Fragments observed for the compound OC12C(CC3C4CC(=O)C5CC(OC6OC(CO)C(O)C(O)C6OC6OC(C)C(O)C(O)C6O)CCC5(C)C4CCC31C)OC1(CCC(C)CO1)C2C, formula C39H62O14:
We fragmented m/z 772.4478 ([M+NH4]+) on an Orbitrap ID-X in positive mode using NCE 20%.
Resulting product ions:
429.300[100] "C27H41O4+"
447.310[86] "C27H43O5+"
129.054[57] "C6H9O3+"
85.028[34] "C4H5O2+"
147.065[33] "C6H11O4+"
411.289[23] "C27H39O3+"
164.091[17]
297.221[11] "C21H29O+"
